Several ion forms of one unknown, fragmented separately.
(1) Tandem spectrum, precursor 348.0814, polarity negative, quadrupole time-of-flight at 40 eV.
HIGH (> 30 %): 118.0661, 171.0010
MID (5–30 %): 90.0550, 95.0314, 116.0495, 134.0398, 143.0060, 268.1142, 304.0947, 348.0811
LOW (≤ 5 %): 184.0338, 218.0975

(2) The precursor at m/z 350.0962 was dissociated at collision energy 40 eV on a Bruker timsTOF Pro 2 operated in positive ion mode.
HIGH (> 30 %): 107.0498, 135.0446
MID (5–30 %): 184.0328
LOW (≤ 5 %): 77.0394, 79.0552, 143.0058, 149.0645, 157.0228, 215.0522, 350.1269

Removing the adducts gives 349.0887 from 348.0814 as [M-H]-; 349.0889 from 350.0962 as [M+H]+.
Question: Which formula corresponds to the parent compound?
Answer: C18H17ClFNO3
Question: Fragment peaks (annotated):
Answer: from the [M+H]+ precursor, 184.0328 C9H8ClFN+; 135.0446 C8H7O2+
Question: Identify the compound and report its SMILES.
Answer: Fc1ccc(C2CN(Cc3ccc(C(=O)O)cc3)CCO2)cc1Cl
